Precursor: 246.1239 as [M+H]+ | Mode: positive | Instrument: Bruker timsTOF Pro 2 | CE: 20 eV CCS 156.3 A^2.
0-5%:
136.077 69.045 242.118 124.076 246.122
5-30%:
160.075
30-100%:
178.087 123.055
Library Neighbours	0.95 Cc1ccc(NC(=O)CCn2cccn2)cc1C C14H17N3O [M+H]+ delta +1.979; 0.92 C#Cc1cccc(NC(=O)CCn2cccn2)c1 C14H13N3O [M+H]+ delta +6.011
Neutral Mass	245.1164
Formula	C13H15N3O2
Smiles	COc1ccc(NC(=O)CCn2cccn2)cc1
